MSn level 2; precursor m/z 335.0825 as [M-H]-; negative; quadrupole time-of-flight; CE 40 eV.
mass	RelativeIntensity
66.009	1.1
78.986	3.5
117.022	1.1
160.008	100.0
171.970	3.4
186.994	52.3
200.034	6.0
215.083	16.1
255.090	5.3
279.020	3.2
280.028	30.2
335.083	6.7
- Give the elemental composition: C14H16N4O4S
- Give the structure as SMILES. c1(C(=O)Nc2nnc(S(C)(=O)=O)[nH]2)ccc(OCC2CC2)cc1
- Assigned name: 4-(cyclopropylmethoxy)-N-(5-methanesulfonyl-4H-1,2,4-triazol-3-yl)benzamide
